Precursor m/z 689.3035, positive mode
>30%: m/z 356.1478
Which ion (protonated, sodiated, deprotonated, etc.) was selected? [2M+Na]+
What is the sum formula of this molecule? C18H23NO5
Identify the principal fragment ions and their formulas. 356.1478 C18H23NNaO5+
MS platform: Bruker timsTOF Pro 2
Which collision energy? stepped 20/40/60 eV
Collision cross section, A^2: 242.9
